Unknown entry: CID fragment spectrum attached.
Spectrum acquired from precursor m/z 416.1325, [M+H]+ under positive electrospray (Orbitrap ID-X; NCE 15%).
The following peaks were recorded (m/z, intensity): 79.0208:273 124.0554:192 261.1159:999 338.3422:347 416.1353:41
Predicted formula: C22H22FNO4S. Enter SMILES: c1cc(F)ccc1N(CC(O)COc1ccccc1)S(=O)(=O)c1ccc(C)cc1.
